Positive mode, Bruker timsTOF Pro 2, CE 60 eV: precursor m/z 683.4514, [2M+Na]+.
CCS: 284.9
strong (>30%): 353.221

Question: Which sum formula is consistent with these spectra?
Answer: C20H30N2O2
Question: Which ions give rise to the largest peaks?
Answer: 353.221 C20H30N2NaO2+
